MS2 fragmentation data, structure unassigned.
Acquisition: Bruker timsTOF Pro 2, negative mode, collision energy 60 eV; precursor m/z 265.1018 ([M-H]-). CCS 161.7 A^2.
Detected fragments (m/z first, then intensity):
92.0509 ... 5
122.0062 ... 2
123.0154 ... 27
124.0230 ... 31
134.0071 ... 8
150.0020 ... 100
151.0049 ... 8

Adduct [M-H]- -> M = 265.1018 + 1.0073 = 266.1091 Da
We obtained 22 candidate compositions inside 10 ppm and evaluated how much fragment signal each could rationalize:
C13H18N2O2S +0.7 ppm, 95%
C8H19ClN6S +3.9 ppm, 90%
C10H16F2N2O4 +4.7 ppm, 63%
C10H20Cl2N4 +9.7 ppm, 55%
C11H17F3N2S +9.9 ppm, 35%
The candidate C13H18N2O2S wins on explained fragment intensity; error +0.7 ppm, RDBE 6.
Fragments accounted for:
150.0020 C7H4NOS-, loss of C6H13NO
134.0071 C7H4NS-, loss of C6H13NO2
124.0230 C6H6NS-, loss of C7H11NO2
123.0154 C6H5NS-, loss of C7H12NO2
92.0509 C6H6N-, loss of C7H11NO2S
Structural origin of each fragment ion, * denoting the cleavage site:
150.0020 *Sc1ccccc1NC(*)=O
124.0230 *Nc1ccccc1S*
123.0154 *Nc1ccccc1S*
92.0509 *Nc1ccccc1*
Record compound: 2-acetamido-N-[2-(propan-2-ylsulfanyl)phenyl]acetamide [C13H18N2O2S] CC(=O)NCC(=O)Nc1ccccc1SC(C)C
